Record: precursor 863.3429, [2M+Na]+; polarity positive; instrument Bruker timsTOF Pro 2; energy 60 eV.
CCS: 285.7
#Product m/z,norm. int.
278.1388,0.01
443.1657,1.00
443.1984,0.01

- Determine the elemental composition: C21H23F3N4O2
- Report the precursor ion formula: C42H46F6N8NaO4+
